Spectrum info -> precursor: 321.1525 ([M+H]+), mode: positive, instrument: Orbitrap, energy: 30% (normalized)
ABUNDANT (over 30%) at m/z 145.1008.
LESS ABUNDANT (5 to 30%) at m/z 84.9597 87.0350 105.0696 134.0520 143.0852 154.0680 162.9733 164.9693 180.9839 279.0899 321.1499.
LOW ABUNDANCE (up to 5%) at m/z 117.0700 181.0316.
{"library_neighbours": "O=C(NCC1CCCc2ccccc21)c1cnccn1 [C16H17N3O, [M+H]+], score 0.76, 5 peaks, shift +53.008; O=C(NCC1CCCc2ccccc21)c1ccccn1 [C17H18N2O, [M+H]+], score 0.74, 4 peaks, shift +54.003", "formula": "C16H18F2N4O", "smiles": "Cc1ccccc1CC1CN(C(=O)Nc2cnn(C(F)F)c2)C1"}
